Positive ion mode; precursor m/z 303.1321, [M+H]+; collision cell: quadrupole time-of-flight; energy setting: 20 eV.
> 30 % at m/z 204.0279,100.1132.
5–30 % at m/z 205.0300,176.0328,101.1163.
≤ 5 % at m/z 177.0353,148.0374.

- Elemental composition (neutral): C14H17F3N2O2
- Annotated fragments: 204.0279 C8H5F3NO2+; 176.0328 C7H5F3NO+; 100.1132 C6H14N+
- Canonical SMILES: CC1CCCN(C(=O)Cn2cc(C(F)(F)F)ccc2=O)C1
